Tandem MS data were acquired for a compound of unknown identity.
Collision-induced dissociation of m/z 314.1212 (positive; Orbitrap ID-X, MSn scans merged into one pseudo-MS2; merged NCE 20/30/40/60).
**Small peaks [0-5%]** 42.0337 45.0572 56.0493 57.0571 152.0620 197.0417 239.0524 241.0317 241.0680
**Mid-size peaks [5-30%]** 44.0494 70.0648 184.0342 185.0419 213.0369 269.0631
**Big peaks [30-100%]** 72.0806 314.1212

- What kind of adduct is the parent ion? [M+H]+
- Give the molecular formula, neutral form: C18H19NO2S
- Please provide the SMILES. CN(C)CCOc1ccc2c(c1)Sc1ccccc1CC2=O
- Name: 7-[2-(dimethylamino)ethoxy]dibenzo[b,f]thiepin-10(11H)-one
